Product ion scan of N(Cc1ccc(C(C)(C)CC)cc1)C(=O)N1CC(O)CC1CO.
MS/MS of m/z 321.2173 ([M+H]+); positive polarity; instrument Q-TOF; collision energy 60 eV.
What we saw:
117.0703  100% = C9H9+
105.0700  57%
132.0936  52% = C10H12+
82.0654  27% = C5H8N+
91.0545  21% = C7H7+
131.0857  19% = C10H11+
100.0759  15% = C5H10NO+
119.0860  14% = C9H11+
104.0620  11%
118.0868  9% = C5H12NO2+
